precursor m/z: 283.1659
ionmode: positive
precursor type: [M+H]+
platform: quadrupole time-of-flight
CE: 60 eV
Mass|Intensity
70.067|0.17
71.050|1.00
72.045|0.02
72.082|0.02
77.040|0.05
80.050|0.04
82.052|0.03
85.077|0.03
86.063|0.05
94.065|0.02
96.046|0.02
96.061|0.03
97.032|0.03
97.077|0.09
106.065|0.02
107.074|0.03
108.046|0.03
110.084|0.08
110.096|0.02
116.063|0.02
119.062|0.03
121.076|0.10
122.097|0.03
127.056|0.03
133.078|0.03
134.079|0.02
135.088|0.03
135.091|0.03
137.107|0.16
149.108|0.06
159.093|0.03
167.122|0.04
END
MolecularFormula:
C14H22N2O4
Any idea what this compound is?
(2R)-N-[1-({[(2R)-oxolan-2-yl]formamido}methyl)cyclopropyl]oxolane-2-carboxamide
Structure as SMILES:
C(=O)(NC1(CNC(=O)C2CCCO2)CC1)C1CCCO1
